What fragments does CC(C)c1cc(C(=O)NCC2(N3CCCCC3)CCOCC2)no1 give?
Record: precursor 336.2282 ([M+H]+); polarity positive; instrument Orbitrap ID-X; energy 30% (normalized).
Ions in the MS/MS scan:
[86.096,100] = C5H12N+
[97.064,50] = C6H9O+
[155.081,13] = C7H11N2O2+
[221.128,24] = C12H17N2O2+
[251.139,17] = C13H19N2O3+
[336.228,13] = C18H30N3O3+
